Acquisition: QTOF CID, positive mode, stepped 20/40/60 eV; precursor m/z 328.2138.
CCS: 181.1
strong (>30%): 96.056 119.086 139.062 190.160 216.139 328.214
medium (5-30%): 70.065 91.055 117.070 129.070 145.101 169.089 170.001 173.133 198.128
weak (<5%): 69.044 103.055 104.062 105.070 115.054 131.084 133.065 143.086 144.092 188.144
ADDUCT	[M+H]+
FORMULA	C18H25N5O
SMILES	CCc1ccc(C2CCCN(C(=O)NCc3ncn(C)n3)C2)cc1
NAME	3-(4-ethylphenyl)-N-[(1-methyl-1H-1,2,4-triazol-3-yl)methyl]piperidine-1-carboxamide
